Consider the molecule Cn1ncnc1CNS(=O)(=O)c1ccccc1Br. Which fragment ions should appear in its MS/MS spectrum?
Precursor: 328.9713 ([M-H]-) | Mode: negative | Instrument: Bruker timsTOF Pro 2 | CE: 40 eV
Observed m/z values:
1) 63.962;3
2) 64.971;3
3) 78.919;100
4) 82.039;8
5) 218.911;5
